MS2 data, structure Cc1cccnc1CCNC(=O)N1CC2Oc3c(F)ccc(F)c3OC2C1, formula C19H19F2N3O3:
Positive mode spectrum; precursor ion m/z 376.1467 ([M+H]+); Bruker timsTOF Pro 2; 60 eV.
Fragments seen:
92.050: 161 C6H6N+ | 107.073: 52 C7H9N+ | 120.081: 999 C8H10N+ | 157.010: 32 C7H3F2O2+ | 163.087: 134
